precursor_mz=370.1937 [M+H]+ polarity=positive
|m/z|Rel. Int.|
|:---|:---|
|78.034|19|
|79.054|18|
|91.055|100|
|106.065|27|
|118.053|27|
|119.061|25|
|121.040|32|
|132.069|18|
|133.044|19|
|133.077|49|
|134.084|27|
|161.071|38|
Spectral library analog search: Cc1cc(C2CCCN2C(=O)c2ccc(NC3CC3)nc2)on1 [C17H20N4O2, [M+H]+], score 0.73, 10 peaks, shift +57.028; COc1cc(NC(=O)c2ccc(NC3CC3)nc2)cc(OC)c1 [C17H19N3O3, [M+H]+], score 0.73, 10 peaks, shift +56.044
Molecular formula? C21H24FN3O2
Fragment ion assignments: 161.071 C9H9N2O+; 134.084 C8H10N2+; 121.040 C6H5N2O+; 119.061 C7H7N2+; 118.053 C7H6N2+
SMILES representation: CC1CN(c2ccc(C(=O)NC3(c4cccc(F)c4)CC3)cn2)CC(C)O1
Instrument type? Bruker timsTOF Pro 2
CE: 60 eV
CCS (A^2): 201.3
